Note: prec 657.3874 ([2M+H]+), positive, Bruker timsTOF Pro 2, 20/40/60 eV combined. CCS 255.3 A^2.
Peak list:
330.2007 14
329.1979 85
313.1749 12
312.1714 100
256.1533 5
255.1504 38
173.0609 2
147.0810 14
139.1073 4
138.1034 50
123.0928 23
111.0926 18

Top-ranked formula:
C18H24N4O2
Identify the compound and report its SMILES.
CCc1nn(C)cc1CNC(=O)C1(N)CCc2c(OC)cccc21
